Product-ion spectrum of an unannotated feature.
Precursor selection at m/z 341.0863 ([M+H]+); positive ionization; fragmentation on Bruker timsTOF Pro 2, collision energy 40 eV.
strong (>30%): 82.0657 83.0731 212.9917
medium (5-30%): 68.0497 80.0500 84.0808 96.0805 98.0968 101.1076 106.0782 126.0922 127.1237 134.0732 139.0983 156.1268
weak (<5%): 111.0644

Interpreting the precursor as [M+H]+ gives M = 341.0863 - 1.0073, i.e. 340.0790 Da.
The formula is C15H21BrN2O2 (+1.1 ppm, RDBE 6).
Candidate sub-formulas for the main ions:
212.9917 C9H10BrO+, loss of C6H12N2O
156.1268 C8H16N2O+, loss of C7H6BrO
134.0732 C9H10O+, loss of C6H12BrN2O
126.0922 C7H12NO+, loss of C8H10BrNO
84.0808 C5H10N+, loss of C10H12BrNO2
83.0731 C5H9N+, loss of C10H13BrNO2
82.0657 C5H8N+, loss of C10H14BrNO2
Which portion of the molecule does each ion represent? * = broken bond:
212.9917 *C(C)Oc1ccc(C)cc1Br
156.1268 *C(C)C(=O)N1CCC(CN)C1
134.0732 *c1cc(C)ccc1OC(*)C
126.0922 *C1CCN(C(=O)C(*)C)C1
All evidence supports C15H21BrN2O2 with the connectivity Cc1ccc(OC(C)C(=O)N2CCC(CN)C2)c(Br)c1.
